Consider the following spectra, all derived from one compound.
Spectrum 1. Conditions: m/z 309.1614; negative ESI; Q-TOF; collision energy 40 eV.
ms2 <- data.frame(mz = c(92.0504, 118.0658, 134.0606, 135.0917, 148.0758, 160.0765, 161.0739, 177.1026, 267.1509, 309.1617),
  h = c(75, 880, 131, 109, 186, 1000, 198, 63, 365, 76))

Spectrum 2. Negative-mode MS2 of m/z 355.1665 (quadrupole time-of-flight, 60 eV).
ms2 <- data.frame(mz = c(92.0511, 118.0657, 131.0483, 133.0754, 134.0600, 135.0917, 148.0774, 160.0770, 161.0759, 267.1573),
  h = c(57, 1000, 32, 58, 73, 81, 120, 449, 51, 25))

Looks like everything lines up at 310.1687 from 309.1614 as [M-H]-, 310.1683 from 355.1665 as [M+HCOO]- neutral.
Anyone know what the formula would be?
C19H22N2O2
What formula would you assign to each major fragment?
from the [M+HCOO]- precursor, 160.0770 C10H10NO-, 148.0774 C9H10NO-, 135.0917 C8H11N2-, 134.0600 C8H8NO-, 118.0657 C8H8N-
Annotated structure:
c1cc(NC(C)=O)cc(C(C)NC(=O)CCc2ccccc2)c1
